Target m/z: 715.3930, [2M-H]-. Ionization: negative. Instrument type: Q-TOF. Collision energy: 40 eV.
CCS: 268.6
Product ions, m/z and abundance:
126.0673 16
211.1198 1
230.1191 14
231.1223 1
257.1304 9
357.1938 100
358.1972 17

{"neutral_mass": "358.2005", "formula": "C19H26N4O3", "fragments": "357.1938 C19H25N4O3-, 230.1191 C14H16NO2-, 126.0673 C5H8N3O-", "groups": "amide; phenol; tertiary amine; benzene ring", "smiles": "CN(C)Cc1nc(C(C)(C)NC(=O)C2CCCc3c(O)cccc32)no1"}
